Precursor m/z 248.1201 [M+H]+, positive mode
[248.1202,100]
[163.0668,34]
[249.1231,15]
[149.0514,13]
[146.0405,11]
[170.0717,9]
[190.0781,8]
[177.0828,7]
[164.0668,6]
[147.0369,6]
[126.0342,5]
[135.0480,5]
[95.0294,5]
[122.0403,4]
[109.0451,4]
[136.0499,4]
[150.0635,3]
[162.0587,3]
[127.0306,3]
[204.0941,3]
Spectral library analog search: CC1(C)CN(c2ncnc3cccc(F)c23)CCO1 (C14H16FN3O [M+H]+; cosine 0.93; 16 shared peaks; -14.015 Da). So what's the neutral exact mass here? 247.1121. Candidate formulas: C15H18ClN (+0.2 ppm), C13H14FN3O (+3.0 ppm), C12H19ClFNO (-4.4 ppm), C16H13N3 (+7.6 ppm); 11 CHNOPSFCl formulas within 10 ppm. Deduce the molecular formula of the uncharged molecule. C13H14FN3O. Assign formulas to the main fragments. 190.0781 C10H9FN3+, 170.0717 C10H8N3+, 149.0514 C8H6FN2+. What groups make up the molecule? benzene ring, morpholine, pyrimidine, aryl fluoride. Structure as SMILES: CC1CN(c2ncnc3cccc(F)c23)CCO1. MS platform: Bruker timsTOF Pro 2. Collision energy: 20/40/60 eV combined. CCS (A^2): 150.4.
